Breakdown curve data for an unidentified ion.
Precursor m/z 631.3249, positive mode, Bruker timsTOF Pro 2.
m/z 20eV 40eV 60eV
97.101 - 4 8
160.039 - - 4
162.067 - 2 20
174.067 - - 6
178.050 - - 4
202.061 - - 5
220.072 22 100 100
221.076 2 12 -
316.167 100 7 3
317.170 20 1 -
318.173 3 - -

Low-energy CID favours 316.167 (C17H22N3O3+), whereas high-energy CID favours 220.072 (C10H10N3O3+).
adduct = [2M+H]+
fragments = 316.167 C17H22N3O3+, 220.072 C10H10N3O3+, 162.067 C8H8N3O+
formula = C17H21N3O3
smiles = CC1CCCC(OCC(=O)Nc2cccc(-c3nnco3)c2)C1
